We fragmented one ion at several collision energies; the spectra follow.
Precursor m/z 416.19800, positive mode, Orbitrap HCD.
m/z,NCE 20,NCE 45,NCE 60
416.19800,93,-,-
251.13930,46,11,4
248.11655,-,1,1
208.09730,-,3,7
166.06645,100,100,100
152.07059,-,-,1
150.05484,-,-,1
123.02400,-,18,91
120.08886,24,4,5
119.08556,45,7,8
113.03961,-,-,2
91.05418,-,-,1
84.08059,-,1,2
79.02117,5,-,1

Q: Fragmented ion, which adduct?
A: [M+H]+
Q: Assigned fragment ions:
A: 251.13930 C13H19N2O3+, 166.06645 C9H9FNO+, 123.02400 C7H4FO+
Q: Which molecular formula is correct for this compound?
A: C22H26FN3O4
Q: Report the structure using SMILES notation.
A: O=C(NCCN1CCN(c2cccc3c2OCC(CO)O3)CC1)c1ccc(F)cc1
Q: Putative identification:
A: Flesinoxan
